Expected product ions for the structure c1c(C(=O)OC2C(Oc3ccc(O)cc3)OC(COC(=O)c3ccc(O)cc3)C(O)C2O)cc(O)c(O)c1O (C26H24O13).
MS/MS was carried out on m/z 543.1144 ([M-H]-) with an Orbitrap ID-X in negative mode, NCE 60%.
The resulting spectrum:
-----
137.024 (999) "C7H5O3-"
125.024 (791) "C6H5O3-"
93.034 (477) "C6H5O-"
169.014 (336) "C7H5O5-"
123.008 (270) "C6H3O3-"
124.016 (253) "C6H4O3-"
109.029 (103) "C6H5O2-"
71.013 (94) "C3H3O2-"
107.013 (84) "C6H3O2-"
151.003 (80) "C7H3O4-"
44.998 (77) "CHO2-"
113.024 (62) "C5H5O3-"
108.021 (54) "C6H4O2-"
-----
